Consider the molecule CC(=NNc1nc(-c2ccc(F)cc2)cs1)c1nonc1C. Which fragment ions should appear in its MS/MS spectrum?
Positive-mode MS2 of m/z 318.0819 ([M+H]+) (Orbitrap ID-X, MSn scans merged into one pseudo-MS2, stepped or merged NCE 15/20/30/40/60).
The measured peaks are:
# + (≤ 5 %)
69.045 75.023 [C6H3+] 149.051
# ++ (5–30 %)
42.034 [C2H4N+] 85.040 [C3H5N2O+] 107.029 108.037 122.040 126.066 [C5H8N3O+] 139.001 166.012 261.060
# +++ (> 30 %)
152.009 193.023 [C9H6FN2S+] 194.031 [C9H7FN2S+] 318.081 [C14H13FN5OS+]
